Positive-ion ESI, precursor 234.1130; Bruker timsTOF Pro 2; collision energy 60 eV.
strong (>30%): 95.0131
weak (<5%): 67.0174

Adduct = [M+H-H2O]+
Neutral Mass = 251.1158
Formula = C13H17NO4
Rdbe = 6
Groups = carboxylic acid, amide, furan
Smiles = O=C(O)CC1CCCCC1NC(=O)c1ccco1
